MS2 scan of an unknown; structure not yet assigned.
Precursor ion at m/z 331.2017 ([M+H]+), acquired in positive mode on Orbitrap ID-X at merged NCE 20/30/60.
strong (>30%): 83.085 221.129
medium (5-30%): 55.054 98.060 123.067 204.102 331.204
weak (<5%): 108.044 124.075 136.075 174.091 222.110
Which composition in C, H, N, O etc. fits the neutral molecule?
C19H26N2O3
Q: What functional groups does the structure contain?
amide; lactam; methoxy; benzene ring
Molecular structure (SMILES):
COc1ccc(N2CC(CNC(=O)C3CCCCC3)CC2=O)cc1
